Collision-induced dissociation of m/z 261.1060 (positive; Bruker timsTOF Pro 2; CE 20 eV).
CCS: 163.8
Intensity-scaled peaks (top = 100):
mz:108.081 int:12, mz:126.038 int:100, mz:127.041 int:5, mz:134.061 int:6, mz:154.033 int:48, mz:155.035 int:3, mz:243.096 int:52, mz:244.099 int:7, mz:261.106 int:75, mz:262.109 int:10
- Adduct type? [M+H]+
- Formula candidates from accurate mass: C10H19ClF2O3 (-1.4 ppm), C14H16N2OS (+1.5 ppm), C11H17FN2O2S (-2.9 ppm), C12H18FO3P (+3.7 ppm), C13H21ClOS (-5.5 ppm); 24 CHNOPSFCl formulas within 10 ppm
- Give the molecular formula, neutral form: C14H16N2OS
- Any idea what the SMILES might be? N(C(=O)Cc1nc(CC)cs1)c1ccc(C)cc1
